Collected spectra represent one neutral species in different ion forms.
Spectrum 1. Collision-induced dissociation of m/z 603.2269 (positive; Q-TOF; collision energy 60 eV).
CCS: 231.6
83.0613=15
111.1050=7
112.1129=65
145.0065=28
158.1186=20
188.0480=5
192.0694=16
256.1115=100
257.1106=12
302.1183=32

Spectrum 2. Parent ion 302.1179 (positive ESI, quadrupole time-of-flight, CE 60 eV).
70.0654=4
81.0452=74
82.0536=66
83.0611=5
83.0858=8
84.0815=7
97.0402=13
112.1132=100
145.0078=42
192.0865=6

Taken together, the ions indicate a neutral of 301.1098 from 603.2269 as [2M+H]+; 301.1106 from 302.1179 as [M+H]+.
{"formula": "C12H19N3O4S", "fragments": "from the [M+H]+ precursor, 145.0078 C4H5N2O2S+; 112.1132 C7H14N+; 83.0858 C6H11+; 82.0536 C4H6N2+; 81.0452 C4H5N2+", "smiles": "Cc1[nH]ncc1S(=O)(=O)N1CCCCCCC1C(=O)O"}
